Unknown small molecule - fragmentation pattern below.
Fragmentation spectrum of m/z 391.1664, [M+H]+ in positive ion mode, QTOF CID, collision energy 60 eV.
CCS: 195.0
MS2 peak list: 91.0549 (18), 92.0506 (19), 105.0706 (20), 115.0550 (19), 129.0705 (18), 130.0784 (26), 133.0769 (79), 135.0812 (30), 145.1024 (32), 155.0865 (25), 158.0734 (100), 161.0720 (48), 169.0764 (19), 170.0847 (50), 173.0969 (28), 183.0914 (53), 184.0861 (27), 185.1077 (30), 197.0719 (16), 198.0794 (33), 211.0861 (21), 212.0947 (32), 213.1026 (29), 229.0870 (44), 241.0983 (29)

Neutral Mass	390.1580
Precursor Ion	C23H23N2O4+
Fragments	183.0914 C12H11N2+; 170.0847 C11H10N2+; 161.0720 C9H9N2O+; 158.0734 C11H10O+; 133.0769 C8H9N2+
Formula	C23H22N2O4
Rdbe	14
Groups	amide, lactam, benzene ring, furan
Smiles	Cc1ccc(OCc2ccc(C(=O)N3CC(=O)N(C)c4ccccc43)o2)c(C)c1
